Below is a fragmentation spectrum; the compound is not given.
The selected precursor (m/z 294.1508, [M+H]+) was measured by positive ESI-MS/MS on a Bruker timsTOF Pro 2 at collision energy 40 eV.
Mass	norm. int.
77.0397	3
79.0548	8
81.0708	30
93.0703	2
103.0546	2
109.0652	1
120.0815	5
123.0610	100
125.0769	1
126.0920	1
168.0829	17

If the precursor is [M+H]+, then M = 294.1508 - 1.0073 = 293.1435 Da.
Taking C16H20FNO3 from the 19 candidates at 10 ppm (+2.7 ppm error, RDBE 7).
Here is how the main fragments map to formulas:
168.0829 C9H11FNO+, loss of C7H10O2
123.0610 C8H8F+, loss of C8H13NO3
81.0708 C6H9+, loss of C10H12FNO3
79.0548 C6H7+, loss of C10H14FNO3
Which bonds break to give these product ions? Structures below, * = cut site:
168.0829 *NC(=O)Cc1cc(C)ccc1F
123.0610 *Cc1cc(C)ccc1F
81.0708 *C1CCC(*)CC1
79.0548 *C1CCC(*)CC1
Hit: 4-[2-(2-fluoro-5-methylphenyl)acetamido]cyclohexane-1-carboxylic acid, C16H20FNO3, C1CC(C(=O)O)CCC1NC(=O)Cc1cc(C)ccc1F
